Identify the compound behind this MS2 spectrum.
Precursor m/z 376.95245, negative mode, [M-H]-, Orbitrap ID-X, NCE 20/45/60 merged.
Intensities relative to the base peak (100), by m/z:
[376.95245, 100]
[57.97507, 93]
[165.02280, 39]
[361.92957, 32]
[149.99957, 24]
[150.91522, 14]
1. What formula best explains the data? C14H11BrN4S2
2. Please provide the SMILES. n1c(-c2ccc(Br)cc2)csc1Nc1ncc(SC)cn1
